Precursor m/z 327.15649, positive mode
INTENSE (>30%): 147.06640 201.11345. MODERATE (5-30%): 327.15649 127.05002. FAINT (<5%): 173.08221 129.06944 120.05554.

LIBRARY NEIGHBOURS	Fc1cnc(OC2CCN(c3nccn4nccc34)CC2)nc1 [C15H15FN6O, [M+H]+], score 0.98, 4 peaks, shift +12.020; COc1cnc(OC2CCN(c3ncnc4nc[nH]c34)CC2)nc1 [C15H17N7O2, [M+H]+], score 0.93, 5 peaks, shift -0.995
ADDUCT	[M+H]+
FORMULA	C16H18N6O2
GROUPS	methoxy, piperidine, imidazole, pyrimidine
SMILES	COc1cnc(OC2CCN(c3ccc4nccn4n3)CC2)nc1
INSTRUMENT	Orbitrap ID-X
COLLISION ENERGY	NCE 30%
